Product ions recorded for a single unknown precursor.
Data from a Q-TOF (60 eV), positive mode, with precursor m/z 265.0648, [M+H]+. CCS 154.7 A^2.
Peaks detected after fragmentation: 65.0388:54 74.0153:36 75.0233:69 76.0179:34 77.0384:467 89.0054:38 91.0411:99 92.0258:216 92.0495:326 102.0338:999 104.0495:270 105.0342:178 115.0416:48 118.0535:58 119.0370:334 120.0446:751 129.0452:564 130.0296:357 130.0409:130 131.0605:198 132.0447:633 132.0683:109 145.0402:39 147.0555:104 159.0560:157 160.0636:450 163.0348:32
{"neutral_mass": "264.0569", "precursor_ion": "C12H13N2O3S+", "fragments": "160.0636 C9H8N2O+; 131.0605 C8H7N2+; 130.0296 C8H4NO+; 129.0452 C8H5N2+; 77.0384 C6H5+", "diagnostic_ions": "77.0384 = phenyl", "formula": "C12H12N2O3S", "rdbe": "8", "groups": "carboxylic acid; thioether; benzene ring; pyrimidine", "smiles": "O=C(O)CCSCc1nc2ccccc2c(=O)[nH]1", "name": "3-{[(4-oxo-3,4-dihydroquinazolin-2-yl)methyl]sulfanyl}propanoic acid"}
